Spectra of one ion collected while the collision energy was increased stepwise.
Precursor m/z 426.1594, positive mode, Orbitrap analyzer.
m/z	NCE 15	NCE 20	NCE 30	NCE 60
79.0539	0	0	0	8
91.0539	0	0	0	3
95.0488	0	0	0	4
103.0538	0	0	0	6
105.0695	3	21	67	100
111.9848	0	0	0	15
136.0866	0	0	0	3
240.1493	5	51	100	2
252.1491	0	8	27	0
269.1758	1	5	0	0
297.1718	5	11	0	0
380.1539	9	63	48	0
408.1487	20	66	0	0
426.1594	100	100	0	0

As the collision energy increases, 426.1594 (C21H24N5O3S+) gives way to 105.0695 (C8H9+) as the dominant ion.
adduct: [M+H]+
fragments: 408.1487 C21H22N5O2S+; 380.1539 C20H22N5OS+; 297.1718 C17H21N4O+; 240.1493 C15H18N3+; 111.9848 C4H2NOS+; 105.0695 C8H9+
formula: C21H23N5O3S
smiles: O=C(c1cncs1)N1CCC(Cc2cn(CCc3ccccc3)nn2)(C(=O)O)CC1
